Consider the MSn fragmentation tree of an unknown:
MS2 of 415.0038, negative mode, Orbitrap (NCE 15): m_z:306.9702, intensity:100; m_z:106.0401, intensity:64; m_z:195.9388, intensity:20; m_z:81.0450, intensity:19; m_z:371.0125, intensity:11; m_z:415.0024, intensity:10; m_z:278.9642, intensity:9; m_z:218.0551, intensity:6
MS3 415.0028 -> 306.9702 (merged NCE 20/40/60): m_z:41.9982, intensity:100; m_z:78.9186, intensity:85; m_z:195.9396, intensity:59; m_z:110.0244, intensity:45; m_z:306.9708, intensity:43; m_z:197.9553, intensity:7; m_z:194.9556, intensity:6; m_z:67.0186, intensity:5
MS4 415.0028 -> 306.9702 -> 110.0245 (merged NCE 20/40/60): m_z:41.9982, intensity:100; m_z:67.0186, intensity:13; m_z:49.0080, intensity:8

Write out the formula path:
C17H12BrN4O4- -(C5H4N2O)-> C12H8BrN2O3-
Adduct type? [M-H]-
Determine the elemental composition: C17H13BrN4O4
Report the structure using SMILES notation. Cc1cc(C(=O)NN=Cc2cc(Br)ccc2OC(=O)c2ccco2)n[nH]1
